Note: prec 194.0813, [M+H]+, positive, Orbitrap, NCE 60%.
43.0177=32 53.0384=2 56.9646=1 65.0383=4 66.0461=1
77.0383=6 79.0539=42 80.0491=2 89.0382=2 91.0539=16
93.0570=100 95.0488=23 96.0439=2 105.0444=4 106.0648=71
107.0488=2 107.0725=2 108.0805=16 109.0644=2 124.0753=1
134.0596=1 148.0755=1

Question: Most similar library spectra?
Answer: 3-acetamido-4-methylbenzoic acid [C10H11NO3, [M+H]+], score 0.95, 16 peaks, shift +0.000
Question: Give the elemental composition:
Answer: C10H11NO3
Question: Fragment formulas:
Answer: 106.0648 C7H8N+; 93.0570 C6H7N+; 79.0539 C6H7+
Question: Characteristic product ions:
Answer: 77.0383 = phenyl
Question: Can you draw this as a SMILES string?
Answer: CC(=O)Nc1ccc(C)c(C(=O)O)c1
Question: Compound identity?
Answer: 5-acetamido-2-methylbenzoic acid
